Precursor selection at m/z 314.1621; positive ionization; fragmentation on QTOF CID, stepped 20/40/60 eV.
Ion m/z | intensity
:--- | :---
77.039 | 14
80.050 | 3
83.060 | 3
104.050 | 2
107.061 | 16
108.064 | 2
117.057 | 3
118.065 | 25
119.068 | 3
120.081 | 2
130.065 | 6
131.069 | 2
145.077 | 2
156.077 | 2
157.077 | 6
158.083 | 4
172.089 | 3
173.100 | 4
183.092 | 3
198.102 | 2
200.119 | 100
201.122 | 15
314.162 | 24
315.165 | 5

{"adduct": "[M+H]+", "neutral_mass": "313.1539", "precursor_ion": "C16H20N5O2+", "fragments": "200.119 C12H14N3+, 107.061 C6H7N2+, 77.039 C6H5+", "diagnostic_ions": "77.039 = phenyl", "formula": "C16H19N5O2", "rdbe": "10", "groups": "methoxy, aniline nitrogen, benzene ring, pyrazole", "smiles": "COCc1noc(C(C)Nc2cnn(-c3ccccc3)c2C)n1"}
